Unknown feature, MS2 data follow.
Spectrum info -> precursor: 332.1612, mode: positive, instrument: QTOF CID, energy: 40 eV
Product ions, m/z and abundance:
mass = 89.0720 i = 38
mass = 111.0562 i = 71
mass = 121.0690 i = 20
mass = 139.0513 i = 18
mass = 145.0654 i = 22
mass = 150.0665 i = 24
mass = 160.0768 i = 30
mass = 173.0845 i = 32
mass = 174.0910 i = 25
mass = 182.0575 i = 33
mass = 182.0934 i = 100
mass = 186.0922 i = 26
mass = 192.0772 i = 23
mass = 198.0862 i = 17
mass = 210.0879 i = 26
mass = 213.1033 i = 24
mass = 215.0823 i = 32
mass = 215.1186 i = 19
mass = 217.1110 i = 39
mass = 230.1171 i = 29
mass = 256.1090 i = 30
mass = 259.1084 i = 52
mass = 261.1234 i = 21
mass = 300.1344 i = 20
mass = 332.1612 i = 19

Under [M+H]+, neutral M equals 332.1612 - 1.0073 = 331.1539 Da.
At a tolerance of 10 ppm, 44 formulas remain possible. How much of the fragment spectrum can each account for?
C10H21N9O2S +0.1 ppm, 86%
C17H21N3O4 +2.2 ppm, 97%
C11H22N7O3P +5.3 ppm, 97%
C10H18FN9O3 +6.8 ppm, 97%
Candidate C17H21N3O4 preferred (+2.2 ppm, RDBE 9); candidates such as C11H22N7O3P achieve the same coverage only with more heteroatom kinds.
Breaking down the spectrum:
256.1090 C14H14N3O2+, loss of C3H8O2
182.0934 C8H12N3O2+, loss of C9H10O2
182.0575 C7H8N3O3+, loss of C10H14O
173.0845 C11H11NO+, loss of C6H11N2O3
111.0562 C5H7N2O+, loss of C12H15NO3
Correct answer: COCc1nc(O)cc(N2CCOC(c3cccc(OC)c3)C2)n1 with formula C17H21N3O4
The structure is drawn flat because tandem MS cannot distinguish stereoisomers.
